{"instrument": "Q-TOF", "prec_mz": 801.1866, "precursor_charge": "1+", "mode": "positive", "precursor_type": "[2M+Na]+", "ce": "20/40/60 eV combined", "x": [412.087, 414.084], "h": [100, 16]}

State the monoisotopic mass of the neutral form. 389.0980. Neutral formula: C17H19N5O2S2. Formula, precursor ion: C34H38N10NaO4S4+.
